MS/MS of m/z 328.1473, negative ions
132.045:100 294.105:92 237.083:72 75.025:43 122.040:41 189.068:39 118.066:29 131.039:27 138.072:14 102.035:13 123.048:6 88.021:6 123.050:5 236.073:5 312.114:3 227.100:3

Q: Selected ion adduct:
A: [M-H]-
Q: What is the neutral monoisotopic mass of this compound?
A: 329.1540
Q: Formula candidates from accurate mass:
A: C13H23F4N3S (-0.9 ppm), C18H20FN3O2 (+1.9 ppm), C14H29Cl2NO3 (+6.5 ppm), C12H25ClFN3O4 (+8.5 ppm); 41 CHNOPSFCl formulas within 10 ppm
Q: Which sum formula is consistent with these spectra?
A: C18H20FN3O2
Q: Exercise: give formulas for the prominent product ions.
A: 294.105 C17H13FN3O-; 237.083 C15H10FN2-; 189.068 C10H9N2O2-; 138.072 C8H9FN-; 132.045 C8H6NO-; 122.040 C7H5FN-; 118.066 C8H8N-; 102.035 C7H4N-
Q: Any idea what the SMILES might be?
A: CNC(=O)c1ccc(C)c(NC(=O)c2ccc(N(C)C)c(F)c2)c1
Q: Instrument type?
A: Bruker timsTOF Pro 2
Q: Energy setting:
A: 60 eV
Q: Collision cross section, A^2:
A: 187.8
